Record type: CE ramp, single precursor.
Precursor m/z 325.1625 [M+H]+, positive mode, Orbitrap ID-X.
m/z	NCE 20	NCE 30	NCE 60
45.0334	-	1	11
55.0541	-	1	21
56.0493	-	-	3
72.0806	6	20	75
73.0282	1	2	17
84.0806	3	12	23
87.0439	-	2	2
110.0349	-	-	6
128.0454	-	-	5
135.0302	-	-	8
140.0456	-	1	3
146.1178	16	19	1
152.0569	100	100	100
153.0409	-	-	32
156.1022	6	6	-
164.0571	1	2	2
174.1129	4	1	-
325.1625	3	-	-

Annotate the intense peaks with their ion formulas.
152.0569 C5H6N5O+; 146.1178 C7H16NO2+; 84.0806 C5H10N+; 73.0282 C3H5O2+; 72.0806 C4H10N+; 55.0541 C4H7+; 45.0334 C2H5O+
Neutral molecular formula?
C13H20N6O4
Likely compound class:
Organic acids and derivatives > Carboxylic acids and derivatives > Amino acids, peptides, and analogues
Annotated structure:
CC(C)C(N)C(=O)OCCOCn1cnc2c(=O)nc(N)[nH]c21
Which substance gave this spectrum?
Valacyclovir
